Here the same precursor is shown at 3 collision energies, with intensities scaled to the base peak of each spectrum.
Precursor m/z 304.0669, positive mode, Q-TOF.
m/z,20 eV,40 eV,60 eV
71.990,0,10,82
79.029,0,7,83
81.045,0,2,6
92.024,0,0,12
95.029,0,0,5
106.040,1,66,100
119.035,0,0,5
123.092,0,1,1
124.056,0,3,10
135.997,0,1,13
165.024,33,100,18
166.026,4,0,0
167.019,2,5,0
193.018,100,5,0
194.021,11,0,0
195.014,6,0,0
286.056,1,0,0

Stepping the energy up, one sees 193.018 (C7H5N4OS+) lose its lead to 106.040 (C5H4N3+).
Question: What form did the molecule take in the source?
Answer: [M+H]+
Question: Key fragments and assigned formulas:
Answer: 193.018 C7H5N4OS+; 135.997 C5H2N3S+; 124.056 C7H7FN+; 106.040 C5H4N3+; 92.024 C4H2N3+; 79.029 C4H3N2+; 71.990 C2H2NS+
Question: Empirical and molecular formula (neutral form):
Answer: C13H10FN5OS
Question: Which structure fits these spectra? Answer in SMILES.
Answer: N#Cc1cnc(SCC(=O)Nc2ccc(F)cc2)nc1N
Question: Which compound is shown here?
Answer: 2-[(4-amino-5-cyanopyrimidin-2-yl)sulfanyl]-N-(4-fluorophenyl)acetamide
